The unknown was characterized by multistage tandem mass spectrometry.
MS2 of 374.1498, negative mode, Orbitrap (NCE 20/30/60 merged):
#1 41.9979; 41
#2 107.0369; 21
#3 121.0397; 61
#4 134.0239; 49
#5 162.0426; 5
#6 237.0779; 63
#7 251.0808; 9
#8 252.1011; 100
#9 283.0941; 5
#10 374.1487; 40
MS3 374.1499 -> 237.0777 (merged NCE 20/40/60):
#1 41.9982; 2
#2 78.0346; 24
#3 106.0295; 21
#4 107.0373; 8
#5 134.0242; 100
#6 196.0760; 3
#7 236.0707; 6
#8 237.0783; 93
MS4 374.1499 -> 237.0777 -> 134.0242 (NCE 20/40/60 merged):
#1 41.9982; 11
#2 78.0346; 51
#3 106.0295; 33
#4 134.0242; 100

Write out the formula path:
C22H20N3O3- -(C7H9N2O)-> C15H11NO2- -(C8H7)-> C7H4NO2-
What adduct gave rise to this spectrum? [M-H]-. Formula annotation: C22H21N3O3. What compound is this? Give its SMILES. c1(C(=O)NC(Cc2ccccc2)C(=O)Nc2ccc(OC)cc2)cccnc1.
